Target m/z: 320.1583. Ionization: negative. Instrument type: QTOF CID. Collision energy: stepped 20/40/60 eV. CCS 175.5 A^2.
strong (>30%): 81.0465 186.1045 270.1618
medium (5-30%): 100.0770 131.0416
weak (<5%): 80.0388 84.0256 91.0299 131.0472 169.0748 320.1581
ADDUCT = [M-H]-
NEUTRAL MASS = 321.1653
PRECURSOR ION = C17H20F2N3O-
FRAGMENTS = 270.1618 C16H20N3O-, 131.0416 C5H5F2N2-, 100.0770 C5H10NO-
FORMULA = C17H21F2N3O
RDBE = 8
GROUPS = amide; benzene ring; imidazole
SMILES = CCCCC(=O)NC(Cc1nccn1C(F)F)c1ccccc1
NAME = N-{2-[1-(difluoromethyl)-1H-imidazol-2-yl]-1-phenylethyl}pentanamide
